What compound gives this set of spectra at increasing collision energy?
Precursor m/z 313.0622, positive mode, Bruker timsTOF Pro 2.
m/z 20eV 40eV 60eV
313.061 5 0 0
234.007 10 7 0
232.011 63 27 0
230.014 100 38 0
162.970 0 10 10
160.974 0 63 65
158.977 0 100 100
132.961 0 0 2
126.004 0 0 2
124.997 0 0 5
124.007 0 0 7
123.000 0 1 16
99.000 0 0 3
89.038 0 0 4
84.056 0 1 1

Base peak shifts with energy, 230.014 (C10H10Cl2NO+) first, then 158.977 (C7H5Cl2+) at the top of the ramp.
Adduct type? [M+H]+
What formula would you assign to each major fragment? 230.014 C10H10Cl2NO+, 158.977 C7H5Cl2+, 123.000 C7H4Cl+
Elemental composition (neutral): C13H14Cl2N4O
Proposed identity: 2-(2,5-dichlorophenyl)-N-[2-(3-methyl-4H-1,2,4-triazol-4-yl)ethyl]acetamide
Please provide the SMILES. Cc1nncn1CCNC(=O)Cc1cc(Cl)ccc1Cl
